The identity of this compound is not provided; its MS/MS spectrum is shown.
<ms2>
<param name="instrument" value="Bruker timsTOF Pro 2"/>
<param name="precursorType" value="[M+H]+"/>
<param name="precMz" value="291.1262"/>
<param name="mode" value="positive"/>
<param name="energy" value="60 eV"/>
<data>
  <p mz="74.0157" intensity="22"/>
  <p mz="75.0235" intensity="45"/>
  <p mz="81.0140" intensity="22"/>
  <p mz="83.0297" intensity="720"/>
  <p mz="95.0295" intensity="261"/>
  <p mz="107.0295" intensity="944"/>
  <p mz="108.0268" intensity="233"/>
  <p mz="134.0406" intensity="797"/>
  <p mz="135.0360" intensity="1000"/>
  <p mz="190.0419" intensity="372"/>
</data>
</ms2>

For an [M+H]+ ion, the uncharged species has mass 291.1262 - 1.0073 = 290.1189 Da.
Searched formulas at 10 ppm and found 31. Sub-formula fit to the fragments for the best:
C14H15FN4O2 +3.5 ppm, 95%
C9H16ClFN8 +6.5 ppm, 54%
C9H13F3N8 -9.0 ppm, 86%
C14H15FN4O2 was retained as the molecular formula: +3.5 ppm, RDBE 9, best fragment agreement.
Peak-by-peak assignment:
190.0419 C9H5FN3O+, loss of C5H11NO
95.0295 C6H4F+, loss of C8H12N4O2
Hence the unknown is O=C(c1cnn(-c2ccc(F)cc2)n1)N1CCCC1CO, corresponding to C14H15FN4O2.
